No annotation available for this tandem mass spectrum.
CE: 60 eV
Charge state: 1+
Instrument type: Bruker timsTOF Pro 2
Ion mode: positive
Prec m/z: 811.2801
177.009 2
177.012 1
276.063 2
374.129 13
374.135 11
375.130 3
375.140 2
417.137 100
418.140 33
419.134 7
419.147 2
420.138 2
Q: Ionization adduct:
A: [2M+Na]+
Q: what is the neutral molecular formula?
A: C21H22N4O2S
Q: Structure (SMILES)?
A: NC(=O)N1CCC(C(=O)N=c2sccn2Cc2cccc3ccccc23)CC1
